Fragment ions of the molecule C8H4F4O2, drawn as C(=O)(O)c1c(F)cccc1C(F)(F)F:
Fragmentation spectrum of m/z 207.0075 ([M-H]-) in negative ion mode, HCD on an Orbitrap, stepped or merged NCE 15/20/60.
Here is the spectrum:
DOMINANT [30-100%]: 143.011 [C7H2F3-],163.017 [C7H3F4-] | INTERMEDIATE [5-30%]: 73.008 [C6H-],92.995,116.995,123.005 [C7HF2-]
